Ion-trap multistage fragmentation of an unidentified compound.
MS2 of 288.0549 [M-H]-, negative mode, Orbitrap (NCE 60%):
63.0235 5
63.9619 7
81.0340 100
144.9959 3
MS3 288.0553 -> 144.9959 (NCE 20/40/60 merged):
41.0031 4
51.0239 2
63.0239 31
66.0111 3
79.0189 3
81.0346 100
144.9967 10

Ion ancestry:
C11H14NO6S- -(C6H9NO3)-> C5H5O3S-
{"formula": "C11H15NO6S", "smiles": "C(=O)(O)c1cc(S(=O)(=O)N2CC(O)(CC)C2)c(C)o1"}
